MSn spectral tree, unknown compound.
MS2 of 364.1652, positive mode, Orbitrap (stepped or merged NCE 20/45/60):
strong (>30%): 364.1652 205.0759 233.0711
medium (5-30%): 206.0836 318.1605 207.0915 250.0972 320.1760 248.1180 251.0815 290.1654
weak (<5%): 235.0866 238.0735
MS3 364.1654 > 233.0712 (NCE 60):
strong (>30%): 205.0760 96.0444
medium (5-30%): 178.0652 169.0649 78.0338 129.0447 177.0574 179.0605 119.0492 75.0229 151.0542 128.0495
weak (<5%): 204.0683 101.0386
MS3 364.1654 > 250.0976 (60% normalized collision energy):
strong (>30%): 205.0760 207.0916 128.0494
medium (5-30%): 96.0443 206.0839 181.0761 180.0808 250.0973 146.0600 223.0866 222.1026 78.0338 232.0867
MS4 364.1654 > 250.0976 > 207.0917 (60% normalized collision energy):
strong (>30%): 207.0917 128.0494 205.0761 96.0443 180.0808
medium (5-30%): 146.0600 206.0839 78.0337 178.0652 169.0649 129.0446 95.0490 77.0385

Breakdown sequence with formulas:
C21H22N3O3+ -(C6H13NO2)-> C15H9N2O+
C21H22N3O3+ -(C6H10O2)-> C15H12N3O+ -(CHNO)-> C14H11N2+
1. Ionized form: [M+H]+
2. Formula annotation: C21H21N3O3
3. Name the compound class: Carboxylic acids and derivatives / Amino acids, peptides, and analogues
4. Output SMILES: CC(C)CC(NC(=O)c1cc(-c2ccccn2)nc2ccccc12)C(=O)O
